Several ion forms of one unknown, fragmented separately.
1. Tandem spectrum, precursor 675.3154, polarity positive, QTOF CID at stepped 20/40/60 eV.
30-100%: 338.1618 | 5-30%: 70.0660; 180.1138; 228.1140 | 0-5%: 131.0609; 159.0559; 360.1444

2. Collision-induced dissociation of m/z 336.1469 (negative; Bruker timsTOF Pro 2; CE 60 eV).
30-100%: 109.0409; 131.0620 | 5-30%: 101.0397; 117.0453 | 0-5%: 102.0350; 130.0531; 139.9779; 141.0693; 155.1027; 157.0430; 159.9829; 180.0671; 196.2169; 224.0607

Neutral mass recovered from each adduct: 337.1541 from 675.3154 as [2M+H]+, 337.1542 from 336.1469 as [M-H]-.
Q: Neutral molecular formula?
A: C18H19N5O2
Q: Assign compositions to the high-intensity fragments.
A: from the [2M+H]+ precursor, 338.1618 C18H20N5O2+, 228.1140 C13H14N3O+, 180.1138 C9H14N3O+, 159.0559 C9H7N2O+, 70.0660 C4H8N+
Q: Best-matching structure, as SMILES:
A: O=C(Cc1n[nH]c2ccccc12)N1CCCC1c1noc(C2CC2)n1
